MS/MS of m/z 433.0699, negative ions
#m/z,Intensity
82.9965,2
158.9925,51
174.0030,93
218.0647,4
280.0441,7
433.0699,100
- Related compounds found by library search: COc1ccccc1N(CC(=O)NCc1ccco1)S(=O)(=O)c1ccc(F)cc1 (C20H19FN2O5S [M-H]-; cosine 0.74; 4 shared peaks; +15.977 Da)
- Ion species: [M-H]-
- What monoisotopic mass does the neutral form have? 434.0770
- Formula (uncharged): C20H19FN2O4S2
- Resolved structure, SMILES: c1cc(F)ccc1S(=O)(=O)N(CC(=O)NCc1cccs1)c1ccccc1OC
- Compound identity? 2-[N-(2-methoxyphenyl)-4-fluorobenzenesulfonamido]-N-[(thiophen-2-yl)methyl]acetamide
- Which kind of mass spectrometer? Bruker timsTOF Pro 2
- Which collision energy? 20 eV
- CCS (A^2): 195.1
